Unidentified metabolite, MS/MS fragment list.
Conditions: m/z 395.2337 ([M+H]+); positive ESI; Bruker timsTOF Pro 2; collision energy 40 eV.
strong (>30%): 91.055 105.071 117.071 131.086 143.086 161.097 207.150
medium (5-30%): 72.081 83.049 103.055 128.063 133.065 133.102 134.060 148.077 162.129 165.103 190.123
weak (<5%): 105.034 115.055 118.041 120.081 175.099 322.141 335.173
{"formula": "C24H30N2O3", "smiles": "CC(C)N(C)C(=O)c1ccc(CNC(=O)C2(c3ccccc3)CCOCC2)cc1"}
